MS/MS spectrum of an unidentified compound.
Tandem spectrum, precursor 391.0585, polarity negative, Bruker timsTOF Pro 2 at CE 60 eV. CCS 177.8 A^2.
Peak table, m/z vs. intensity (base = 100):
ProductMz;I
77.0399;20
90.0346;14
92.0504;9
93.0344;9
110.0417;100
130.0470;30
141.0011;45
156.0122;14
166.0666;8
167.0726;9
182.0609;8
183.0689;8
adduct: [M-H]-
neutral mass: 392.0654
formula: C15H15F3N2O5S
rdbe: 8
groups: carboxylic acid, amide, sulfonamide, benzene ring, trifluoromethyl
smiles: O=C(CNS(=O)(=O)c1ccc(C(=O)O)cc1)N1CC=C(C(F)(F)F)CC1
